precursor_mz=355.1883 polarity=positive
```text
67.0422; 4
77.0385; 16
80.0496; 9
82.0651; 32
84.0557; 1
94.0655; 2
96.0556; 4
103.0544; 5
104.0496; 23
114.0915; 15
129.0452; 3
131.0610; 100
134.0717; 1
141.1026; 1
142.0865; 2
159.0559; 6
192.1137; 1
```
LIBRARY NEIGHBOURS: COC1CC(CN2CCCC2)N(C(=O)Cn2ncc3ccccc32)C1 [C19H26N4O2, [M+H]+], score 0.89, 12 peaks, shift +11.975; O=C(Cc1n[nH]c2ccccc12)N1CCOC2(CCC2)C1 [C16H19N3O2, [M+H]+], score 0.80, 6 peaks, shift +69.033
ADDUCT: [M+H]+
FORMULA: C18H22N6O2
DIAGNOSTIC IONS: 77.0385 = phenyl
GROUPS: amide; methoxy; benzene ring; pyrrolidine; pyrazole
SMILES: COC1CC(Cn2ccc(N)n2)N(C(=O)Cn2cc3ccccc3n2)C1
INSTRUMENT: Bruker timsTOF Pro 2
COLLISION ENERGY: 60 eV
CCS: 179.2
